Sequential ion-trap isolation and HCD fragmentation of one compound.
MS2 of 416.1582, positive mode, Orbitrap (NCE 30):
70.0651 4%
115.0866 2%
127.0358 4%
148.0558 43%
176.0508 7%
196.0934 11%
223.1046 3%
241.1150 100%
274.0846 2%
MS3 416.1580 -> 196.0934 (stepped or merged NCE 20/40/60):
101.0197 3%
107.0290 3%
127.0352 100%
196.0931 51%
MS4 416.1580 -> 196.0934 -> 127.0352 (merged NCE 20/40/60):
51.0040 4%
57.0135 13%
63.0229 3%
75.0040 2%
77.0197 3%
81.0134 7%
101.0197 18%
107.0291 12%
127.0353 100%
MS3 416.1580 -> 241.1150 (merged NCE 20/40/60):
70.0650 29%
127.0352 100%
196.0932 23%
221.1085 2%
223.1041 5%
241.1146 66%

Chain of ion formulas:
C22H21F3N3O2+ -(C11H9FN2O2)-> C11H12F2N+ -(C4H7N)-> C7H5F2+
C22H21F3N3O2+ -(C10H6FNO)-> C12H15F2N2O+
- Which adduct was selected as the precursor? [M+H]+
- what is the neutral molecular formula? C22H20F3N3O2
- Please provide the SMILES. O=C(Cc1c[nH]c2ccc(F)cc12)NC1CCCN(Cc2ccc(F)cc2F)C1=O
